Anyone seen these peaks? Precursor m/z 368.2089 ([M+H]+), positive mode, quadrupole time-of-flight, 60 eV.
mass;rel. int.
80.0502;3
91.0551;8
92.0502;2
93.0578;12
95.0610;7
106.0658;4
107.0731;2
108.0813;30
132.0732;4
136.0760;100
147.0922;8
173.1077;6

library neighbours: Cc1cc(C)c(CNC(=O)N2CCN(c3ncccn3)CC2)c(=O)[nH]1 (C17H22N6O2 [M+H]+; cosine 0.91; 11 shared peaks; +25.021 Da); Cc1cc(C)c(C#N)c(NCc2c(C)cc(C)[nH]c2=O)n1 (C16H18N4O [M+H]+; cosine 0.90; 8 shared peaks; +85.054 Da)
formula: C20H25N5O2
precursor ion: C20H26N5O2+
fragments: 136.0760 C8H10NO+, 108.0813 C7H10N+, 93.0578 C6H7N+
rdbe: 11
smiles: Cc1cc(C)c(CNC(=O)N2C3C=C(c4ccnn4C)CC2CC3)c(=O)[nH]1
